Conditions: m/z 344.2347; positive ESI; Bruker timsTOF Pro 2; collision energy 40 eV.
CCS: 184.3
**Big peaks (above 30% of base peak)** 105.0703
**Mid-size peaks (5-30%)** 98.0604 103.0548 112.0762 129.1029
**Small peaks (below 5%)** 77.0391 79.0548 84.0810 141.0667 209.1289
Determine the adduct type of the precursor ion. [M+H]+. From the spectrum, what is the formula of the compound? C20H29N3O2. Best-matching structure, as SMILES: C1(=O)CCC(NC(=O)N(CC2CCC2)C(C)c2ccccc2)CN1C.
